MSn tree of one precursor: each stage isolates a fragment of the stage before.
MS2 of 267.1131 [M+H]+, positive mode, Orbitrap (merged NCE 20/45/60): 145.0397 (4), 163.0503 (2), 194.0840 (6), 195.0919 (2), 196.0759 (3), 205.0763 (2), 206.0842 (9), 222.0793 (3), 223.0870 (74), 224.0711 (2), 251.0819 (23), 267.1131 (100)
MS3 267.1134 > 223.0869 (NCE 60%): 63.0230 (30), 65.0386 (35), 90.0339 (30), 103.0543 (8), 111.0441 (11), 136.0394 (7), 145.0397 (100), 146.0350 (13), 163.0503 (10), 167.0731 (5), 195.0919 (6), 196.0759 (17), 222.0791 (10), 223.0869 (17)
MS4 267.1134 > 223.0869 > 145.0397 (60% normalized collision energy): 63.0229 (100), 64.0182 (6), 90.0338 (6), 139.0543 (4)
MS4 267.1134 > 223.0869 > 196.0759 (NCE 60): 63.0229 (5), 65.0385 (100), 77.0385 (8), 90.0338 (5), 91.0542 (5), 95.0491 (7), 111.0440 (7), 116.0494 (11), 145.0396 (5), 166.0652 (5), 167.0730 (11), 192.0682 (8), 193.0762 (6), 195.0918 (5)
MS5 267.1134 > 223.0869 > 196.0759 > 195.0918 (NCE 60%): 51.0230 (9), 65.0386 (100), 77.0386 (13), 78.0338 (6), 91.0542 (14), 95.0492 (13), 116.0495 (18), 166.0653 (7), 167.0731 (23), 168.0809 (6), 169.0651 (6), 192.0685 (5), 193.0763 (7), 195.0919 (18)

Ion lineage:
C16H15N2O2+ -(C2H4O)-> C14H11N2O+ -(C6H6)-> C8H5N2O+
C16H15N2O2+ -(C2H4O)-> C14H11N2O+ -(CHN)-> C13H10NO+
Which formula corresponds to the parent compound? C16H14N2O2. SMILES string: COc1cc2ncc(-c3ccccc3)nc2cc1OC.
